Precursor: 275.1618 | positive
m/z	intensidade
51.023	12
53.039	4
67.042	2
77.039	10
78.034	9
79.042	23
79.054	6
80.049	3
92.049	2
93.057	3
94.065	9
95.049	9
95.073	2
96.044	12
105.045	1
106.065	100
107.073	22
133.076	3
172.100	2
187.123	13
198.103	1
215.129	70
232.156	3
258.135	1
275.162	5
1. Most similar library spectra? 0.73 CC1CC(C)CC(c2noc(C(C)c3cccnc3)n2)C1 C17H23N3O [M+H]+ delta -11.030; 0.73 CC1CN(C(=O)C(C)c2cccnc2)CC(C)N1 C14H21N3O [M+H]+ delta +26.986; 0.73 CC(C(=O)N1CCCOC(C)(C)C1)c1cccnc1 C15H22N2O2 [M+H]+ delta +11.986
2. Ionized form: [M+H]+
3. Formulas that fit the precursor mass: C15H21F3O (+0.3 ppm), C13H18N6O (+1.1 ppm), C12H22F4O2 (-3.9 ppm), C11H23N4O2P (-4.9 ppm); 7 CHNOPSFCl formulas within 5 ppm
4. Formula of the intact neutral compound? C13H18N6O
5. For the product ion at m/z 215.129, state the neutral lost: CH4N2O
6. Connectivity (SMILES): CC(C)(NC(N)=O)c1cn(CCc2cccnc2)nn1
7. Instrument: Orbitrap ID-X, MSn scans merged into one pseudo-MS2
8. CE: stepped or merged NCE 15/20/40/60
